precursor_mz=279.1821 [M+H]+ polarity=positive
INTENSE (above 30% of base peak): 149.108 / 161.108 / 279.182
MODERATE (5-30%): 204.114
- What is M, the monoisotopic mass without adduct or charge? 278.1743
- MolecularFormula: C14H22N4O2
- Assign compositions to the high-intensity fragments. 204.114 C11H14N3O+; 161.108 C10H13N2+; 149.108 C9H13N2+
- Identify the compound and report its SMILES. CC(CO)NC(=O)NCc1ccc(N2CCCC2)nc1
- What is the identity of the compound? 3-(1-hydroxypropan-2-yl)-1-{[6-(pyrrolidin-1-yl)pyridin-3-yl]methyl}urea
- Which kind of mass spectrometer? Bruker timsTOF Pro 2
- Collision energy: 20 eV
- Collision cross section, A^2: 172.5
